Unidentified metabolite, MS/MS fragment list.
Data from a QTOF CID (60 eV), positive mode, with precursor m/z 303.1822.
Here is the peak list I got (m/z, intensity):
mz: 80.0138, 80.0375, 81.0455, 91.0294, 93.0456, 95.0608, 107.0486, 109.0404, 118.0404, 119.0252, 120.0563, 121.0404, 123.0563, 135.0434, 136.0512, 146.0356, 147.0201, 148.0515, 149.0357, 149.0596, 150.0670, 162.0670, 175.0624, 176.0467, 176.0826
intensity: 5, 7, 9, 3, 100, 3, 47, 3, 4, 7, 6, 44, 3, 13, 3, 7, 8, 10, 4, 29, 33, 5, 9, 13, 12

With [M+H]+ as the ion type, we get M = 303.1822 - 1.0073 = 302.1749.
Formula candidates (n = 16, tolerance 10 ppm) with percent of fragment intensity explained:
C9H22N10S -0.1 ppm, 52%
C13H23FN4O3 -1.6 ppm, 46%
C16H22N4O2 +2.1 ppm, 100%
C11H23ClN8 +5.0 ppm, 71%
C9H19FN10O +7.2 ppm, 80%
Since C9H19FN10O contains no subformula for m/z 176.0467, and C16H22N4O2 yields C8H6N3O2+, the latter is preferred.
The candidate C16H22N4O2 wins on explained fragment intensity; error +2.1 ppm, RDBE 8.
Product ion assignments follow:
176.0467 C8H6N3O2+, loss of C8H17N
175.0624 C8H7N4O+, loss of C8H16O
150.0670 C7H8N3O+, loss of C9H15NO
148.0515 C7H6N3O+, loss of C9H17NO
147.0201 C7H3N2O2+, loss of C9H20N2
146.0356 C7H4N3O+, loss of C9H19NO
120.0563 C6H6N3+, loss of C10H17NO2
119.0252 C6H3N2O+, loss of C10H20N2O
107.0486 C7H7O+, loss of C9H16N4O
Structural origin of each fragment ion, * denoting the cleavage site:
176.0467 *C(=O)c1cnc2ccc(OC)nn12
150.0670 *c1cnc2ccc(OC)nn12
148.0515 *c1cnc2ccc(OC)nn12
146.0356 *c1cnc2ccc(OC)nn12
The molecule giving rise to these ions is CCC(CC)N(C(=O)c1cnc2ccc(OC)nn12)C1CC1 (C16H22N4O2).
